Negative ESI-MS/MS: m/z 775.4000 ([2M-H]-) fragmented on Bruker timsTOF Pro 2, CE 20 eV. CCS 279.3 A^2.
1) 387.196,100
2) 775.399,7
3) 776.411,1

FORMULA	C18H32N2O5S
